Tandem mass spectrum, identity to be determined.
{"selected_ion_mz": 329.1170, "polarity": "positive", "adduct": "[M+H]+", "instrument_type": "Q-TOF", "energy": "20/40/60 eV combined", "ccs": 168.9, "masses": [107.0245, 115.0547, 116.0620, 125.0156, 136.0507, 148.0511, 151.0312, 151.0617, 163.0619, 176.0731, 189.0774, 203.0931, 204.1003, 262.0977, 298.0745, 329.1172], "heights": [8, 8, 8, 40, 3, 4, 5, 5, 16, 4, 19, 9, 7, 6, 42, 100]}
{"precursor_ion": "C17H18ClN4O+", "fragments": "298.0745 C16H13ClN3O+, 204.1003 C10H12N4O+, 203.0931 C10H11N4O+, 189.0774 C9H9N4O+, 163.0619 C7H7N4O+, 125.0156 C7H6Cl+, 116.0620 C9H8+, 115.0547 C9H7+", "diagnostic_ions": "125.0156 = chlorobenzyl", "formula": "C17H17ClN4O", "rdbe": "11", "smiles": "c1(Cl)ccccc1CC1CCCN1c1ncnc2onc(C)c12"}
